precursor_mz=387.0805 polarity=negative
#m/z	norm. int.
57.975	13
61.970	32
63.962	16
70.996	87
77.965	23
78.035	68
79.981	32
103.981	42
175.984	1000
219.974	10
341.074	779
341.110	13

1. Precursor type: [M+HCOO]-
2. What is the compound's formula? C13H18N4O3S2
3. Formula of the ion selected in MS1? C14H19N4O5S2-
4. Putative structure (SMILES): Cc1nccn1CCCNC(=O)c1sc(S(N)(=O)=O)cc1C
5. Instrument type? Orbitrap ID-X, MSn scans merged into one pseudo-MS2
6. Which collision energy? stepped or merged NCE 15/20/40/60
